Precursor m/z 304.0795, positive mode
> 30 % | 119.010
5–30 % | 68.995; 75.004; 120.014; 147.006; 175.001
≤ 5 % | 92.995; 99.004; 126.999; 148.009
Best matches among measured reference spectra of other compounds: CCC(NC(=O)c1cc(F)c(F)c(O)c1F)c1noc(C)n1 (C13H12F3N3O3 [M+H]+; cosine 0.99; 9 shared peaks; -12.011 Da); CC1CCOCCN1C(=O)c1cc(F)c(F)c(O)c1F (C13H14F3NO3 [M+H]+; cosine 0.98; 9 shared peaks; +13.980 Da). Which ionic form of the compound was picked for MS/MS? [M+H]+. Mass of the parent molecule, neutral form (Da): 303.0718. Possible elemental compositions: C8H18FN3O4S2 (-0.2 ppm), C13H12F3NO4 (+1.3 ppm), C13H13ClF3N3 (-9.2 ppm); 50 CHNOPSFCl formulas within 10 ppm. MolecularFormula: C13H12F3NO4. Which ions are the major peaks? 175.001 C7H2F3O2+; 147.006 C6H2F3O+; 119.010 C5H2F3+; 99.004 C5HF2+. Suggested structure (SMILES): Oc1c(F)c(F)cc(C(=O)N2CC(C)C(C(=O)O)C2)c1F. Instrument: Bruker timsTOF Pro 2. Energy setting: 60 eV. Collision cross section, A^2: 161.5.
